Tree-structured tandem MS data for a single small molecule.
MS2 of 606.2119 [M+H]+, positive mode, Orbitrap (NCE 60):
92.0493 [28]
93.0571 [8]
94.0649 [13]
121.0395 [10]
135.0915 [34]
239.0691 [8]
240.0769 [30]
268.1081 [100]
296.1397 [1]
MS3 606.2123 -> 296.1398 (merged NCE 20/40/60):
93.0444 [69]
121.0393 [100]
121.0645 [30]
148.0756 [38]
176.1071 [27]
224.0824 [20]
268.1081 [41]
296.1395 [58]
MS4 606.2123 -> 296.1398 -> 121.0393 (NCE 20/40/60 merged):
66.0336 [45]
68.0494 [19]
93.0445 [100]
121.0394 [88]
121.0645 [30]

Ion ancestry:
C32H28F4N5O3+ -(C15H10F4N2O)-> C17H18N3O2+
Q: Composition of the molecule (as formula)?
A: C32H27F4N5O3
Q: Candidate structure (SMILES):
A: CCOc1ccc(-n2c(C(C)N(Cc3cccnc3)C(=O)Cc3ccc(F)c(C(F)(F)F)c3)nc3ncccc3c2=O)cc1
